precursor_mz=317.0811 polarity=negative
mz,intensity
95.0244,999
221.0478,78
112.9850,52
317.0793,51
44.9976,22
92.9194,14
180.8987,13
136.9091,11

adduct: [M-H]-
formula: C15H15ClN4O2
groups: urea; benzene ring; pyrrolidine; pyrimidine; aryl chloride
name: N-(4-chlorophenyl)-3-(pyrimidin-4-yloxy)pyrrolidine-1-carboxamide
smiles: O=C(Nc1ccc(Cl)cc1)N1CCC(Oc2ccncn2)C1
instrument: Orbitrap ID-X
collision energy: merged NCE 15/20/60
